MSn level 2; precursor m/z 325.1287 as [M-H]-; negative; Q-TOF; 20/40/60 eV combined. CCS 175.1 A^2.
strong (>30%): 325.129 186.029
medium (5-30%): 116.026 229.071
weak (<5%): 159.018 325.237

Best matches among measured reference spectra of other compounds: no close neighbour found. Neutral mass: 326.1354. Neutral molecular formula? C15H17F3N4O. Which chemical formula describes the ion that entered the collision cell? C15H16F3N4O-. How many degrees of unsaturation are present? 8. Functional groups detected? amide; nitrile; pyridine; trifluoromethyl. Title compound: N-(2-{[3-cyano-6-(trifluoromethyl)pyridin-2-yl]amino}ethyl)cyclopentanecarboxamide. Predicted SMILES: N#Cc1ccc(C(F)(F)F)nc1NCCNC(=O)C1CCCC1.
